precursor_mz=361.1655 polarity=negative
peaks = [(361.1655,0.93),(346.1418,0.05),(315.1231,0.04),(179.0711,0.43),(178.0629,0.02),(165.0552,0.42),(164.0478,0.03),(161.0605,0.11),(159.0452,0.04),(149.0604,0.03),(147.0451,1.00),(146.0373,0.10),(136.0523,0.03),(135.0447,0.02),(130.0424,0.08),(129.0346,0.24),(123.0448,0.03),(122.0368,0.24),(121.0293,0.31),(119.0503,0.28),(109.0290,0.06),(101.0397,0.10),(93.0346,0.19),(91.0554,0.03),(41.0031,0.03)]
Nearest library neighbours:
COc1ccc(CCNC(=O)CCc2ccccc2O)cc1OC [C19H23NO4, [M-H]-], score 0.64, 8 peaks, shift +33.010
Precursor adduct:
[M-H]-
Candidate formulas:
C20H26O6 (-0.4 ppm), C11H28FN4O6P (-0.8 ppm), C15H27ClN4O4 (+1.9 ppm), C21H30OS2 (-2.8 ppm), C9H28ClN8O3P (+4.8 ppm); 34 CHNOPSFCl formulas within 5 ppm
Molecular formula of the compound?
C20H26O6
Fragment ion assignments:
179.0711 C10H11O3-, 165.0552 C9H9O3-, 147.0451 C9H7O2-
Natural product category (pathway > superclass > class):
Shikimates and Phenylpropanoids > Lignans > Dibenzylbutane lignans
Give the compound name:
Secoisolariciresinol
Can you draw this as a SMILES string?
COc1cc(CC(CO)C(CO)Cc2ccc(O)c(OC)c2)ccc1O
Occurs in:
Vitis vinifera, Taxus wallichiana, Solanum lycopersicum, Rubia yunnanensis and others
Instrument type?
Orbitrap ID-X, MSn scans merged into one pseudo-MS2
Energy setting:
NCE 20/40/45/60 merged
